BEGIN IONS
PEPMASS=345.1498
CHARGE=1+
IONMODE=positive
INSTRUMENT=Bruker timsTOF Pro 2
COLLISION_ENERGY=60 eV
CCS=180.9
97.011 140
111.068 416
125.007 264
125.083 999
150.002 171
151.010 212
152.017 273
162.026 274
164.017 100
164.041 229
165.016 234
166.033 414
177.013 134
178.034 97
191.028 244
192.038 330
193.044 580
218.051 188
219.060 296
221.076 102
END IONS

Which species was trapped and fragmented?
[M+H]+
Q: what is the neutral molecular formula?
C16H20N6OS
Top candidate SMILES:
CCOc1ccc2nc(N3CCN(c4nncn4C)CC3)sc2c1
